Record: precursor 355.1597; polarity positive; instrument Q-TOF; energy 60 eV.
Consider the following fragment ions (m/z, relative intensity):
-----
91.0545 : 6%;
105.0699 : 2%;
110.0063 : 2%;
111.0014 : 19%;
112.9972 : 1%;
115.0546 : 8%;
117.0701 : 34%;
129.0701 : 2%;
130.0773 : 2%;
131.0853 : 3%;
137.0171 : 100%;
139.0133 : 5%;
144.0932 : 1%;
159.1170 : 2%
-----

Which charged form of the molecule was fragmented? [M+H]+. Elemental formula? C19H22N4OS. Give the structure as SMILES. n12ccsc1nc(CNC(=O)NC1CCC(C)(C)c3ccccc31)c2. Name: 1-(4,4-dimethyl-1,2,3,4-tetrahydronaphthalen-1-yl)-3-({imidazo[2,1-b][1,3]thiazol-6-yl}methyl)urea.
